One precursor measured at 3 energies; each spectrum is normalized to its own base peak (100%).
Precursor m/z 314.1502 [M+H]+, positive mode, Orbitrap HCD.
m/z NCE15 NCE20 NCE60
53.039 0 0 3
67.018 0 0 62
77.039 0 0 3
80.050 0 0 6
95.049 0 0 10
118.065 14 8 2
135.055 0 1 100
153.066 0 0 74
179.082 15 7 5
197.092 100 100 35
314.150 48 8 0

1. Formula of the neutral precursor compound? C17H19N3O3
2. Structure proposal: O=C(c1n[nH]c2c1CC(C)OC2C)N1Cc2ccccc2CO1
